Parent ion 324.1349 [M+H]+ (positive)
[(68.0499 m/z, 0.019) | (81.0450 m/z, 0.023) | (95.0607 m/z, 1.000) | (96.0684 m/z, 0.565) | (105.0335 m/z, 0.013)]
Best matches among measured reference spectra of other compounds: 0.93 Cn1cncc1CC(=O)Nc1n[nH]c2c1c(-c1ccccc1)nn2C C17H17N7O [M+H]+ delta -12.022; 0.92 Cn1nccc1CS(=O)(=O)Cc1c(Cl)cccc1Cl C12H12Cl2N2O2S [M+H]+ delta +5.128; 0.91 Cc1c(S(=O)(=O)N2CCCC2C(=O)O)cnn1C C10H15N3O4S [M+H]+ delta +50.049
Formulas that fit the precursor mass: C12H22ClF4NO2 (+0.3 ppm), C12H23Cl2N5O (-1.1 ppm), C18H17N3O3 (+2.0 ppm), C13H18ClN7O (+4.6 ppm); 42 CHNOPSFCl formulas within 10 ppm
So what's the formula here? C18H17N3O3
What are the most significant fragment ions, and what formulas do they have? 96.0684 C5H8N2+, 95.0607 C5H7N2+
Structure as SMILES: Cn1cncc1COC(=O)c1nc(-c2ccccc2)oc1C1CC1
Exam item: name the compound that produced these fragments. (1-methyl-1H-imidazol-5-yl)methyl 5-cyclopropyl-2-phenyl-1,3-oxazole-4-carboxylate
Instrument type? Bruker timsTOF Pro 2
Energy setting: 40 eV
CCS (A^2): 188.1
